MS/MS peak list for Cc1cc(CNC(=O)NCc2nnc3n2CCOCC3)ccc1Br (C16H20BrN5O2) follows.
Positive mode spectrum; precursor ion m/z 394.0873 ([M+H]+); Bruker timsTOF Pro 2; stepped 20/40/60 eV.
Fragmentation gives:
INTENSE (>30%) | 152.082, 169.108, 195.088
MODERATE (5-30%) | 96.056, 104.062, 122.072, 140.083, 182.982, 394.087
FAINT (<5%) | 95.060, 108.058, 109.060, 134.073, 151.062
